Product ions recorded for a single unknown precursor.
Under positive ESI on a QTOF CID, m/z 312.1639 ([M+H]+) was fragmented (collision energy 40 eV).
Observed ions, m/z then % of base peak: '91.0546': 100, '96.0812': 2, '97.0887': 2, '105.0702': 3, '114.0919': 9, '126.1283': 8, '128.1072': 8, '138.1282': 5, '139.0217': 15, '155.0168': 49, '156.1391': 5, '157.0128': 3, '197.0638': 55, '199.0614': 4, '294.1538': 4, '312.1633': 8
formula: C16H25NO3S
smiles: Cc1cccc(S(=O)(=O)CCCN2CCCCC2CO)c1
